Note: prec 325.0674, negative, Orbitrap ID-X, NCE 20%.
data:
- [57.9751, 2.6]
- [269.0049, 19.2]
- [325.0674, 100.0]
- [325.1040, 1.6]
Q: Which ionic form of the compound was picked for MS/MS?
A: [M-H]-
Q: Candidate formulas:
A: C12H9F3N6O2 (+2.4 ppm), C14H18N2O3S2 (-3.7 ppm), C10H14N8OS2 (+4.5 ppm), C12H18ClF2N2O2P (-4.8 ppm); 41 CHNOPSFCl formulas within 5 ppm
Q: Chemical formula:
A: C14H18N2O3S2
Q: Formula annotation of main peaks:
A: 269.0049 C10H9N2O3S2-
Q: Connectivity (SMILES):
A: CCCCSc1nc2sc(C(=O)OCC)c(C)c2c(=O)[nH]1
